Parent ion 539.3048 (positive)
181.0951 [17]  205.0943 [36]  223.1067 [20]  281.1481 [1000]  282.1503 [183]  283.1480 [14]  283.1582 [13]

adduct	[2M+Na]+
formula	C12H22N2O4
fragments	281.1481 C12H22N2NaO4+, 205.0943 C9H14N2NaO2+
smiles	COCC1(C(N)=O)CCCN1C(=O)CC(C)(C)O
instrument	Bruker timsTOF Pro 2
collision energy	40 eV
ccs	223.5
